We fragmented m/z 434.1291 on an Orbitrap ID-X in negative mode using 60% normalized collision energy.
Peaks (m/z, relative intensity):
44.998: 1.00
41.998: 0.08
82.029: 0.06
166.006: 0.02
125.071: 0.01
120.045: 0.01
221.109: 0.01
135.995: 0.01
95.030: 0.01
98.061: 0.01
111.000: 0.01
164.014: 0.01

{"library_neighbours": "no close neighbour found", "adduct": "[M+HCOO]-", "candidate_formulas": "C21H25ClNO2P (-0.6 ppm), C20H21ClFN3O2 (+0.7 ppm), C19H24N3O2PS (-4.6 ppm); 57 CHNOPSFCl formulas within 5 ppm", "formula": "C20H21ClFN3O2", "diagnostic_ions": "41.998 = cyanate", "smiles": "O=C(NCc1ccc(Cl)cc1)NCC1CC(=O)N(Cc2ccc(F)cc2)C1"}
